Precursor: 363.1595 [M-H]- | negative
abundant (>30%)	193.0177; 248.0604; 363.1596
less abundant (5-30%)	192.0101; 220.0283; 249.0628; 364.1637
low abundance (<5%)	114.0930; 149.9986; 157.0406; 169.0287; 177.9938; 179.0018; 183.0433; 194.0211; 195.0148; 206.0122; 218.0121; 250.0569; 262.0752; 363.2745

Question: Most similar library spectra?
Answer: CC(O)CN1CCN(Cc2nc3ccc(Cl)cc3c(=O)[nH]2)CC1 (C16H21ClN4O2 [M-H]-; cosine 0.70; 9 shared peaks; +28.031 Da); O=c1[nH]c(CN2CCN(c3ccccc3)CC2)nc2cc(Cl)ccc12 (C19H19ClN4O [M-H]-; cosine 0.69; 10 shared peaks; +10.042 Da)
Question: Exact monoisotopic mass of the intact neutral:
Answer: 364.1666
Question: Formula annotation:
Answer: C18H25ClN4O2
Question: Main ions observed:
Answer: 248.0604 C12H11ClN3O-; 220.0283 C10H7ClN3O-; 193.0177 C9H6ClN2O-
Question: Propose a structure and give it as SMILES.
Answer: CCCN(CC(=O)NCC(C)C)Cc1nc2cc(Cl)ccc2c(=O)[nH]1
Question: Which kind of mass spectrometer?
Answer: Bruker timsTOF Pro 2
Question: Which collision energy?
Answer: stepped 20/40/60 eV
Question: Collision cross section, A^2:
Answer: 188.3
